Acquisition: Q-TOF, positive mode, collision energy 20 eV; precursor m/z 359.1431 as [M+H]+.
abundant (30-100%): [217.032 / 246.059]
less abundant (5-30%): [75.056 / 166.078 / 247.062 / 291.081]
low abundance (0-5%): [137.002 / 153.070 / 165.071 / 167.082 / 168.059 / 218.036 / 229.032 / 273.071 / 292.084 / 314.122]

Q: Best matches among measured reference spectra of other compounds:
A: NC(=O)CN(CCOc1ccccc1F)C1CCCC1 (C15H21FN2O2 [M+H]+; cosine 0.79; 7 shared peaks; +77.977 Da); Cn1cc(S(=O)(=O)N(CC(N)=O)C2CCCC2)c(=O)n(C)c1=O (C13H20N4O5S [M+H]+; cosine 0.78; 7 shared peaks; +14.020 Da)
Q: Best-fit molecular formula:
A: C19H22N2O3S
Q: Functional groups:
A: amide; sulfonamide; benzene ring
Q: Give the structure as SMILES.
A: NC(=O)CN(C1CCCC1)S(=O)(=O)c1ccccc1-c1ccccc1
